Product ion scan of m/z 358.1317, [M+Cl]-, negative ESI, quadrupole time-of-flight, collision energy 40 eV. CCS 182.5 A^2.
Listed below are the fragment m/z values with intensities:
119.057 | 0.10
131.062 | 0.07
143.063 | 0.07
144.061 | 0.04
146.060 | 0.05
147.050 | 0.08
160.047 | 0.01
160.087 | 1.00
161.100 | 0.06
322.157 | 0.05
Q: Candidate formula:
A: C19H21N3O2
Q: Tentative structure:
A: COc1ccccc1CCC(=O)NC(C)c1nc2ccccc2[nH]1
